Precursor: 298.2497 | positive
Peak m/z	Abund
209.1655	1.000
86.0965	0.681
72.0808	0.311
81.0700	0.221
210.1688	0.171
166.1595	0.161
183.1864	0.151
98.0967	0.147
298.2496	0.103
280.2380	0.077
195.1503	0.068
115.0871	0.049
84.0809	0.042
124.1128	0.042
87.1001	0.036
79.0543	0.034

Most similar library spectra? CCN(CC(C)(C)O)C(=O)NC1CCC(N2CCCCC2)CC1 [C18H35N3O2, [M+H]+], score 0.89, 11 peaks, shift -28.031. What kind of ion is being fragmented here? [M+H]+. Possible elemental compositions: C16H31N3O2 (+2.7 ppm), C9H28FN9O (+7.9 ppm), C11H29F2N7 (-9.5 ppm). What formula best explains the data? C16H31N3O2. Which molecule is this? 3-(2-hydroxy-2-methylpropyl)-1-[4-(piperidin-1-yl)cyclohexyl]urea. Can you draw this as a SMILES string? CC(C)(O)CNC(=O)NC1CCC(N2CCCCC2)CC1. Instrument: Bruker timsTOF Pro 2. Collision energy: 40 eV. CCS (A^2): 174.4.
